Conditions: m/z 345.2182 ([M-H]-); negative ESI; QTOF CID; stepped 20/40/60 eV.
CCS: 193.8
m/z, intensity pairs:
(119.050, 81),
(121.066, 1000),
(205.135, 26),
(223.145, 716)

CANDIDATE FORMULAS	C20H30N2O3 (-0.5 ppm), C14H31N6O2P (+2.5 ppm), C16H26N8O (+7.3 ppm), C20H30F4 (-8.3 ppm), C16H34N4S2 (+8.6 ppm); 18 CHNOPSFCl formulas within 10 ppm
FORMULA	C20H30N2O3
FRAGMENTS	223.145 C12H19N2O2-, 121.066 C8H9O-, 119.050 C8H7O-
GROUPS	amide; benzene ring
SMILES	Cc1ccc(OCCC(=O)NC2(C(N)=O)CCC(C)(C)CC2)cc1C
